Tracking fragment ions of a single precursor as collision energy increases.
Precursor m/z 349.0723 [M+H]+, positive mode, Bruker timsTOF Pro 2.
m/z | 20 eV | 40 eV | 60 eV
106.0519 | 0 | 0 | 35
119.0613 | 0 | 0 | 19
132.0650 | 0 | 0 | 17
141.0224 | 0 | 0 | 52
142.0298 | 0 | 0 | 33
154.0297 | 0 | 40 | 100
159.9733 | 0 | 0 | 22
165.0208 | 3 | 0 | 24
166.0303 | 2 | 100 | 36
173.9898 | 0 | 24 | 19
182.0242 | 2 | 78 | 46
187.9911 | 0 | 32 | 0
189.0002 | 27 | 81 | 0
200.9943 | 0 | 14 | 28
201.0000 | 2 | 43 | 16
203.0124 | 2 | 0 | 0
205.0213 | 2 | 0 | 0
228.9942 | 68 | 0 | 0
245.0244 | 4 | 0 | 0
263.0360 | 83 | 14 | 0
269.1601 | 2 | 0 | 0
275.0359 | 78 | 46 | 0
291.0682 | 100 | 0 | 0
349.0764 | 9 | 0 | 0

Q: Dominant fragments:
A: 291.0682 C12H17Cl2N2O2+; 275.0359 C11H13Cl2N2O2+; 263.0360 C10H13Cl2N2O2+; 228.9942 C9H7Cl2N2O+; 201.0000 C8H7Cl2N2+; 189.0002 C7H7Cl2N2+; 173.9898 C7H6Cl2N+
Q: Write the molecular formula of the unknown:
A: C14H18Cl2N2O4
Q: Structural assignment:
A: CCOCC(=O)Nc1cc(Cl)c(NC(=O)COCC)c(Cl)c1
